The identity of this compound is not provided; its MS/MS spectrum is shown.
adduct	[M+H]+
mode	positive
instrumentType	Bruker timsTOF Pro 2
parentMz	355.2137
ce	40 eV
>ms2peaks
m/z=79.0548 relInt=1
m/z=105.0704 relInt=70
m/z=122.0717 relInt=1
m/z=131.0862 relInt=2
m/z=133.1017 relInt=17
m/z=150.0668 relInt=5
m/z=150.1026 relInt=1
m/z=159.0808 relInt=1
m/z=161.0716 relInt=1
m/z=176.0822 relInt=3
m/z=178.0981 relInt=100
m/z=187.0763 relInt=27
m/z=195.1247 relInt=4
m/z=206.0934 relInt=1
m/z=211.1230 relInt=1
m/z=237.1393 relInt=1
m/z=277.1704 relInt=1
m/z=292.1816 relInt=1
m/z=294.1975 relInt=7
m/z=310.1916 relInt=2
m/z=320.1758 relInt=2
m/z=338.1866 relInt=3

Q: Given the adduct [M+H]+, what is the neutral mass? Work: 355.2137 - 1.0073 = 354.2064 Da.
Within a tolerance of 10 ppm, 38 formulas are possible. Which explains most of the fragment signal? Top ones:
C17H27FN4O3 -0.8 ppm, 86%
C20H26N4O2 +2.4 ppm, 99%
C15H27ClN8 +4.8 ppm, 83%
C13H23FN10O +6.7 ppm, 84%
Going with C20H26N4O2 here - most fragments fit it, +2.4 ppm off, RDBE 10.
Taking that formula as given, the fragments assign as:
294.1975 C19H24N3+, loss of CH3NO2
178.0981 C9H12N3O+, loss of C11H15NO
150.0668 C7H8N3O+, loss of C13H19NO
133.1017 C10H13+, loss of C10H14N4O2
105.0704 C8H9+, loss of C12H18N4O2
Best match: Cc1ccccc1CC(C)C(=O)N1CCC(c2nc(C(N)=O)c[nH]2)CC1 [C20H26N4O2]
